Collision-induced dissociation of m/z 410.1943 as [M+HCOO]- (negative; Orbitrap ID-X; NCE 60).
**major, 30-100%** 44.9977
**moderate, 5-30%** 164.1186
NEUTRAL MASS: 365.1964
CANDIDATE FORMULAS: C15H28FN3O6 (-0.3 ppm), C19H23N7O (-0.9 ppm), C13H28ClF4N5 (-2.3 ppm), C18H36ClNS2 (-4.6 ppm); 20 CHNOPSFCl formulas within 5 ppm
FORMULA: C19H23N7O
FRAGMENTS: 164.1186 C9H14N3-
GROUPS: urea; benzene ring; piperidine; pyrazole
SMILES: Cc1[nH]ncc1C1CCN(C(=O)Nc2cccc(-c3ncn(C)n3)c2)CC1
